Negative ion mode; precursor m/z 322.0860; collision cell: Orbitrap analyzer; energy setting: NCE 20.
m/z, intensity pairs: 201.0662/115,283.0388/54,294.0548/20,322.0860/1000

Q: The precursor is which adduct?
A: [M-H]-
Q: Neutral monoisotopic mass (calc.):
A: 323.0940
Q: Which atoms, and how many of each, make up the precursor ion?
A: C14H16N3O4S-
Q: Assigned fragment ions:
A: 201.0662 C11H9N2O2-
Q: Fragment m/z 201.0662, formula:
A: C11H9N2O2-
Q: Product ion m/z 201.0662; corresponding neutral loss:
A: C3H7NO2S
Q: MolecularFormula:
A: C14H17N3O4S
Q: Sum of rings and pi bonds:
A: 8
Q: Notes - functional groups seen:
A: imide; aniline nitrogen; sulfonamide; benzene ring
Q: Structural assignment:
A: O=C1CC(c2ccc(NS(=O)(=O)N3CCC3)cc2)CC(=O)N1
